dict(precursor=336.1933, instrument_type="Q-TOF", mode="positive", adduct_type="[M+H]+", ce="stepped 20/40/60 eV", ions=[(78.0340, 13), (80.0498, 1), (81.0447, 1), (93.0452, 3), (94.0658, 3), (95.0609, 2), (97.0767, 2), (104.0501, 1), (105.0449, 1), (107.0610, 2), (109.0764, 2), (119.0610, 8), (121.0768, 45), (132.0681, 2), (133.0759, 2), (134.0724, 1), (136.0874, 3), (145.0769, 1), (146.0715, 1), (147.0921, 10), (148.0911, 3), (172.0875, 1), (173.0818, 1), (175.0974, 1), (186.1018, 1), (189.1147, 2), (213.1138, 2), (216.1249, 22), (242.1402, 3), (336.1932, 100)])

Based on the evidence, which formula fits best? C18H21N7
In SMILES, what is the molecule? Cc1cc(C)n(-c2cncc(N3CCN(c4ccccn4)CC3)n2)n1
